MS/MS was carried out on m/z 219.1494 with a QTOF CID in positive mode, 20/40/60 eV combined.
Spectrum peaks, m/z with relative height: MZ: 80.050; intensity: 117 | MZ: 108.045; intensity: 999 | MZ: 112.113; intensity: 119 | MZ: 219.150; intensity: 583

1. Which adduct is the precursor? [M+H-CH3OH]+
2. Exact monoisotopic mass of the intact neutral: 250.1681
3. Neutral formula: C14H22N2O2
4. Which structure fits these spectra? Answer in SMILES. COCC1CCCCN(C(=O)c2[nH]ccc2C)C1
